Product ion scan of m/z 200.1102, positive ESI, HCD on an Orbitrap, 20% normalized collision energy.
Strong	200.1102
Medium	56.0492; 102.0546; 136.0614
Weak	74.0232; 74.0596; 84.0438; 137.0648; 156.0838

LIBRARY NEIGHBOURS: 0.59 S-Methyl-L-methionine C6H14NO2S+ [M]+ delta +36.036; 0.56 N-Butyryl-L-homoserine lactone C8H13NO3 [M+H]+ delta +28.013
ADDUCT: [M+H]+
NEUTRAL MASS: 199.1031
FORMULA: C10H17NOS
